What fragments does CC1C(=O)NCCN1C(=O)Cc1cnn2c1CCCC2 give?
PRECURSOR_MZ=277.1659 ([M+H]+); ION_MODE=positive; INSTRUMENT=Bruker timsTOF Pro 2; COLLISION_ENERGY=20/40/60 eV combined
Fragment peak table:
BIG PEAKS (over 30%): 135.093 [C8H11N2+] 277.168 [C14H21N4O2+]. MID-SIZE PEAKS (5 to 30%): 107.061 [C6H7N2+] 163.088 [C9H11N2O+] 206.130 [C11H16N3O+] 249.172 [C13H21N4O+]. SMALL PEAKS (up to 5%): 108.082 109.089 121.077 [C7H9N2+].
Ion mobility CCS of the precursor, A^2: 169.4
